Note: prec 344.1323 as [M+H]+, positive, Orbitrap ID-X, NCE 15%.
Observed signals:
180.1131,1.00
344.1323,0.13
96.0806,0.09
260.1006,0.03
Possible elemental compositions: C14H16F3N5O2 (-1.7 ppm), C15H20F2N3O2P (-3.2 ppm), C16H20ClF2N3O (-3.7 ppm); 31 CHNOPSFCl formulas within 5 ppm. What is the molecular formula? C14H16F3N5O2. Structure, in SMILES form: Cc1nc(CN2CCC(Oc3nccc(C(F)(F)F)n3)CC2)no1.
